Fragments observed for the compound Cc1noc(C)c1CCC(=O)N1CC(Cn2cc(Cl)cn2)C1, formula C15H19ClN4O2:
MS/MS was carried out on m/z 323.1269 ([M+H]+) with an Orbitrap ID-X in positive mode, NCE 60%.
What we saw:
# 30-100%
173.0474	115.0053 [C4H4ClN2+]	110.0596 [C6H8NO+]	68.0491 [C4H6N+]
# 5-30%
155.0366 [C7H8ClN2+]	152.0702 [C8H10NO2+]	143.0366 [C6H8ClN2+]	141.0210 [C6H6ClN2+]	133.0159	119.0600 [C7H7N2+]	103.0053 [C3H4ClN2+]	83.0487 [C5H7O+]	82.0647 [C5H8N+]	71.0487	70.0647 [C4H8N+]	69.0331 [C4H5O+]	43.0177 [C2H3O+]
# 0-5%
55.0539 [C4H7+]	42.0336 [C2H4N+]	41.0384 [C3H5+]
